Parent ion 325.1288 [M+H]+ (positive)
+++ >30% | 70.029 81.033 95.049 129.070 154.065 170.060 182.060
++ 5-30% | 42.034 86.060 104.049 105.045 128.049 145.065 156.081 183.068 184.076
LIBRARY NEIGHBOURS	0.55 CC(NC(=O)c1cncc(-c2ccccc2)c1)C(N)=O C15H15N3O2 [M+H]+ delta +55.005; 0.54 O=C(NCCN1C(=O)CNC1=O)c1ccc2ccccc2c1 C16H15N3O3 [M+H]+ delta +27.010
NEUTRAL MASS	324.1222
CANDIDATE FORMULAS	C15H18F2N4S (-1.5 ppm), C13H21FO8 (-1.6 ppm), C9H17F5N4O3 (-1.7 ppm), C17H16N4O3 (-2.2 ppm), C14H22F2O4S (+2.6 ppm); 26 CHNOPSFCl formulas within 5 ppm
FORMULA	C17H16N4O3
FRAGMENTS	86.060 C4H8NO+, 81.033 C5H5O+, 70.029 C3H4NO+, 42.034 C2H4N+
GROUPS	amide, benzene ring, morpholine, furan
SMILES	O=C(c1nnn(-c2ccccc2)c1-c1ccco1)N1CCOCC1
INSTRUMENT	Orbitrap ID-X
COLLISION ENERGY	NCE 60
